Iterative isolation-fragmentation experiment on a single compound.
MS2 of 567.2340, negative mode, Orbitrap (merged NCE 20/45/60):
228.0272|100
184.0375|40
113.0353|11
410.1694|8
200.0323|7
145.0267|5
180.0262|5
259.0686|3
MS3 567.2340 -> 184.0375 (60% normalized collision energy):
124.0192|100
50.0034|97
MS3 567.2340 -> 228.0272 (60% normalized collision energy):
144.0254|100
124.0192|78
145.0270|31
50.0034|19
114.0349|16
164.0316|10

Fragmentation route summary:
C29H30F3N6O3- -(C20H25N5O3)-> C9H5F3N-
ADDUCT: [M-H]-
FORMULA: C29H31F3N6O3
CLASS: Benzoic acids and derivatives
SMILES: O=C(NCC(=O)N1CCC(NC2CCC(O)(c3ccc(-c4ncccn4)cn3)CC2)C1)c1cccc(C(F)(F)F)c1
